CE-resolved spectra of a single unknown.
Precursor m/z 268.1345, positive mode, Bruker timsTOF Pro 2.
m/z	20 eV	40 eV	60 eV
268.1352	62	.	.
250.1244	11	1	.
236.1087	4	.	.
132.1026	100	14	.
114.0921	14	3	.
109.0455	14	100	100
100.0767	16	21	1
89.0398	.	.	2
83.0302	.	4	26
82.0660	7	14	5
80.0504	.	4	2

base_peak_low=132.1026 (C6H14NO2+); base_peak_high=109.0455 (C7H6F+)
- Which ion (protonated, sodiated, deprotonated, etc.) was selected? [M+H]+
- Note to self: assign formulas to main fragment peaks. 250.1244 C14H17FNO2+, 132.1026 C6H14NO2+, 114.0921 C6H12NO+, 109.0455 C7H6F+, 100.0767 C5H10NO+, 82.0660 C5H8N+
- Which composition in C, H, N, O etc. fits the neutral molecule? C14H18FNO3
- Deduced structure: COC1CC(CO)N(C(=O)Cc2ccccc2F)C1
